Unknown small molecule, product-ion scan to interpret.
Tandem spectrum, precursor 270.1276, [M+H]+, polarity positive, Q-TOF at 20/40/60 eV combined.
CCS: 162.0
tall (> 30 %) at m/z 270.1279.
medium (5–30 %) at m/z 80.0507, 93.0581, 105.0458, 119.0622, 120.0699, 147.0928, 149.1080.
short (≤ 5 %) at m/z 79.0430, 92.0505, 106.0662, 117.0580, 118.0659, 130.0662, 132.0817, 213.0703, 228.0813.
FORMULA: C12H19N3O2S
SMILES: S(=O)(=O)(NC(C)C)N1CCCC1c1cccnc1
NAME: N-(propan-2-yl)-2-(pyridin-3-yl)pyrrolidine-1-sulfonamide
